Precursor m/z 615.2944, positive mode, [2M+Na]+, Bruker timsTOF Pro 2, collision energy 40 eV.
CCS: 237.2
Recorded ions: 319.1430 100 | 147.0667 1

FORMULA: C18H20N2O2
